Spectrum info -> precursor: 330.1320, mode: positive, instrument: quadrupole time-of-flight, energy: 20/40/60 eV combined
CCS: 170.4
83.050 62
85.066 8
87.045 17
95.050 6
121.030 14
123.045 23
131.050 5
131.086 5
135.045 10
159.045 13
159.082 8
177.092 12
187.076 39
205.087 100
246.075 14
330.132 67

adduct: [M+H]+
formula: C16H18F3NO3
precursor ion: C16H19F3NO3+
smiles: O=C(c1ccccc1OCC1CCCO1)N1CC(C(F)(F)F)C1
name: 1-{2-[(oxolan-2-yl)methoxy]benzoyl}-3-(trifluoromethyl)azetidine
